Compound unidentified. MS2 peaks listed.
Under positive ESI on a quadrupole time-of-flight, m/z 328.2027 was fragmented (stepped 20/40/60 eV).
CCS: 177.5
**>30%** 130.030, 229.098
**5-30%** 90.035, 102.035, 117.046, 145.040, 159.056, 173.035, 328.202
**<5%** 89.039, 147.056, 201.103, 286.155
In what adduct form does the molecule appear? [M+H]+. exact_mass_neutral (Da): 327.1947. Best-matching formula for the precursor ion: C19H26N3O2+. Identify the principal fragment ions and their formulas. 229.098 C13H13N2O2+; 145.040 C8H5N2O+; 130.030 C8H4NO+. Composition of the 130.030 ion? C8H4NO+. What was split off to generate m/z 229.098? C6H13N. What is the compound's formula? C19H25N3O2. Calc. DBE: 9. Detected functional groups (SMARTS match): amide; benzene ring. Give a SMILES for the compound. CC(C)Cn1nc(C(=O)N(C(C)C)C2CC2)c2ccccc2c1=O.
